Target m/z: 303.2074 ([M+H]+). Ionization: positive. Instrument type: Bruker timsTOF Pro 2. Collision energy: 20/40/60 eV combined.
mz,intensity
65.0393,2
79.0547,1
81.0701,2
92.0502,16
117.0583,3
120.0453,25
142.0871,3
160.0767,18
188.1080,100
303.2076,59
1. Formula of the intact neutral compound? C18H26N2O2
2. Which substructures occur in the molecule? amide; alcohol; aniline nitrogen; benzene ring; piperidine
3. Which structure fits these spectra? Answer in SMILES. O=C(c1ccc(NCC2CCC2)cc1)N1CCC(CO)CC1
4. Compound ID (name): (1-{4-[(cyclobutylmethyl)amino]benzoyl}piperidin-4-yl)methanol
